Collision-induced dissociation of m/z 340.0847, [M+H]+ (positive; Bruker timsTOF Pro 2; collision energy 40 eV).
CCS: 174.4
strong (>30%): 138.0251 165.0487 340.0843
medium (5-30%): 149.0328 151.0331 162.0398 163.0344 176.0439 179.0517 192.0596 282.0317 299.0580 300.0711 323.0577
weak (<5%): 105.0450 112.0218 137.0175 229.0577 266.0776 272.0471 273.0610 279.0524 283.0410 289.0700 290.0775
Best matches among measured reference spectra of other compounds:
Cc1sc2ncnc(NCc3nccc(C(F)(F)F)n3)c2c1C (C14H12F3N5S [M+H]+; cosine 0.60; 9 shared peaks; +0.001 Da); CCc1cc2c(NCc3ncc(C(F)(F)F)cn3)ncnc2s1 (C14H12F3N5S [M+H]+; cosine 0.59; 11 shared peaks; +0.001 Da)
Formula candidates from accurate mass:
C13H19F2NO3S2 (-0.1 ppm), C14H12F3N5S (+2.6 ppm), C15H15ClFN3O3 (-3.5 ppm); 88 CHNOPSFCl formulas within 10 ppm
What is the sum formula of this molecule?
C14H12F3N5S
Fragment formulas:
323.0577 C14H10F3N4S+, 192.0596 C9H10N3S+, 165.0487 C8H9N2S+
Candidate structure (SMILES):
Cc1nc(NCc2ncc(C(F)(F)F)cn2)c2c(C)csc2n1
